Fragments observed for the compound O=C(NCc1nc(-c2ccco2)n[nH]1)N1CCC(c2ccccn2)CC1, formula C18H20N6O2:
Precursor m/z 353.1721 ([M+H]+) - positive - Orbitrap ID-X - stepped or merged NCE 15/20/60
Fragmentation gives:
94.0284 6 C5H4NO+
117.0569 6 C8H7N+
118.0647 5 C8H8N+
130.0648 2 C9H8N+
131.0726 11 C9H9N+
144.0804 4 C10H10N+
146.0960 50 C10H12N+
148.0502 9 C7H6N3O+
161.1070 5 C10H13N2+
163.1229 100 C10H15N2+
166.0608 10
189.1023 14 C11H13N2O+
191.0564 17 C8H7N4O2+
353.1716 5 C18H21N6O2+
